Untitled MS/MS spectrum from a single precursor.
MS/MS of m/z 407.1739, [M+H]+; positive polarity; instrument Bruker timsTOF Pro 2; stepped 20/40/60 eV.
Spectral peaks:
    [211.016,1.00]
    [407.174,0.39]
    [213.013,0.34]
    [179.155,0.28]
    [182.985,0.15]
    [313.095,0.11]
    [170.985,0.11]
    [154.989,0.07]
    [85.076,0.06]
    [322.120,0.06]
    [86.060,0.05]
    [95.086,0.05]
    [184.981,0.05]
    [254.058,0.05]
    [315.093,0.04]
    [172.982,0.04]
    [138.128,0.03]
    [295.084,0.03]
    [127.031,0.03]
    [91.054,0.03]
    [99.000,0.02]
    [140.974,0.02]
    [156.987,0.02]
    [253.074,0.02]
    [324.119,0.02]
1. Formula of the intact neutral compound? C21H27ClN2O4
2. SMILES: CC(=O)N1CCN(C(=O)c2cc(Cl)c3c(c2)OCCCO3)CC12CCCCC2
